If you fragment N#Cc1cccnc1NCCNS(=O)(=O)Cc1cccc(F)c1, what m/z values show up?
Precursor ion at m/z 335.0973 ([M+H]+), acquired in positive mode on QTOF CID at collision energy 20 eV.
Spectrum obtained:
(335.098;915)
(271.136;207)
(254.109;337)
(161.083;28)
(152.088;62)
(146.072;704)
(134.072;26)
(109.046;1000)
(83.030;24)
Collision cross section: 174.2
